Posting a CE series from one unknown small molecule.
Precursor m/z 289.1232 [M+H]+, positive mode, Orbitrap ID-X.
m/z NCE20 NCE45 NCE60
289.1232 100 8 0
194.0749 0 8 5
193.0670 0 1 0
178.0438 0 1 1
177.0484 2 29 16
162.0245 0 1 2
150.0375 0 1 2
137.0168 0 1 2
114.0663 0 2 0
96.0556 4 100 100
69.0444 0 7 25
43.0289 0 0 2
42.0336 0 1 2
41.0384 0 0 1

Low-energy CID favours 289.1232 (C13H17N6S+), whereas high-energy CID favours 96.0556 (C4H6N3+).
FRAGMENTS: 177.0484 C9H9N2S+; 96.0556 C4H6N3+
FORMULA: C13H16N6S
SMILES: CCc1cc2c(NCc3cnn(C)n3)nc(C)nc2s1
